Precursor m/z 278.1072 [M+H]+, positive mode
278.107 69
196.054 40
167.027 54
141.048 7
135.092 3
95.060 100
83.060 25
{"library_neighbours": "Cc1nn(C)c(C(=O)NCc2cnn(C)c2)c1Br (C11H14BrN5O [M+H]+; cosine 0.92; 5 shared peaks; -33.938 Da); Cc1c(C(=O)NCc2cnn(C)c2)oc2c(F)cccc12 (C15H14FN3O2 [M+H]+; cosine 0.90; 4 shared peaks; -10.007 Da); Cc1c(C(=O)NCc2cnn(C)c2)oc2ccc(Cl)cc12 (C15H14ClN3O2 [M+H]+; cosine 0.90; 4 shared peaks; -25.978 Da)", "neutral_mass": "277.0997", "formula": "C12H15N5OS", "smiles": "Cn1nccc1CNC(=O)c1cnc(NC2CC2)s1", "instrument": "Orbitrap ID-X", "collision_energy": "NCE 20%"}
